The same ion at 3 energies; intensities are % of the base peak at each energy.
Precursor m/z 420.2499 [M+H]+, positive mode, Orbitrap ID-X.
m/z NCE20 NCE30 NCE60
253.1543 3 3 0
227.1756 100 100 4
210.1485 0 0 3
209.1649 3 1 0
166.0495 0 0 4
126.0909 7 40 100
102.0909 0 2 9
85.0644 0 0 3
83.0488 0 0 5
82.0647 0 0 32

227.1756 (C12H23N2O2+) dominates at low energy and 126.0909 (C7H12NO+) at high energy.
Fragments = 227.1756 C12H23N2O2+, 126.0909 C7H12NO+, 82.0647 C5H8N+
Formula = C22H33N3O5
Smiles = CCOC(=O)c1c(C)[nH]c(C(=O)N2CCC(CC(=O)NCC3CCCO3)CC2)c1C
